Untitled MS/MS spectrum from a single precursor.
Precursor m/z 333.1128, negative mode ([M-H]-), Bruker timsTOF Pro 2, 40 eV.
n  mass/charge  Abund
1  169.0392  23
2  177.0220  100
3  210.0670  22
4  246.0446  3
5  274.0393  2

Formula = C16H19ClN4O2
Smiles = CCN(C)C(=O)C(C)NC(=O)c1c[nH]nc1-c1ccccc1Cl
